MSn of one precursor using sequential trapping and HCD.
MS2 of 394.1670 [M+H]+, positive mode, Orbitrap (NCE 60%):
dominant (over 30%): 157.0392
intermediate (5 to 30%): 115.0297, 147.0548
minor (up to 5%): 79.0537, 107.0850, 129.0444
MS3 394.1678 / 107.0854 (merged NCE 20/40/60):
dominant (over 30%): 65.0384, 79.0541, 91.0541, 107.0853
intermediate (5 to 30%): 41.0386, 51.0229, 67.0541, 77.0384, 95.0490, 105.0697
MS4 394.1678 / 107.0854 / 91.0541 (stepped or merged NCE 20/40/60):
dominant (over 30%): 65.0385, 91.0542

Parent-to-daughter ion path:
C21H21FN5O2+, minus C13H10FN5O2 gives C8H11+, minus CH4 gives C7H7+
{"formula": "C21H20FN5O2", "smiles": "O=C(c1ccc2nccnc2c1)N1CC2CCCC2(COc2ncc(F)cn2)C1"}
